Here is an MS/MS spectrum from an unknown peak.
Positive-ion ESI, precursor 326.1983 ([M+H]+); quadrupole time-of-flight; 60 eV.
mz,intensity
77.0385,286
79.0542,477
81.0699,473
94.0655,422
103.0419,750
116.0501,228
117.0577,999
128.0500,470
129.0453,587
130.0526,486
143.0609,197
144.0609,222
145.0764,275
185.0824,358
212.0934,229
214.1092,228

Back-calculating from [M+H]+, 326.1983 - 1.0073 yields a neutral mass of 325.1910 Da.
Got 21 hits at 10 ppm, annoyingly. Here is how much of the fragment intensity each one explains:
C15H24FN5O2 -1.2 ppm, 66%
C18H23N5O +2.3 ppm, 97%
C15H27N5OS -8.0 ppm, 69%
Preferred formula C18H23N5O -- +2.3 ppm, RDBE 10, strongest fragment support.
Explaining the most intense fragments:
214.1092 C11H12N5+, loss of C7H12O
212.0934 C11H10N5+, loss of C7H14O
185.0824 C10H9N4+, loss of C8H15NO
94.0655 C6H8N+, loss of C12H16N4O
81.0699 C6H9+, loss of C12H15N5O
79.0542 C6H7+, loss of C12H17N5O
77.0385 C6H5+, loss of C12H19N5O; phenyl
Here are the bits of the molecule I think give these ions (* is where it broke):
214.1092 *N(C)c1nn2c(C)nnc2c2ccccc12
212.0934 *N(C)c1nn2c(C)nnc2c2ccccc12
185.0824 *c1nn2c(C)nnc2c2ccccc12
81.0699 *C1CCC(*)CC1
On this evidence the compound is N-(4-methoxycyclohexyl)-N,3-dimethyl-[1,2,4]triazolo[3,4-a]phthalazin-6-amine (C18H23N5O), SMILES COC1CCC(N(C)c2nn3c(C)nnc3c3ccccc23)CC1.
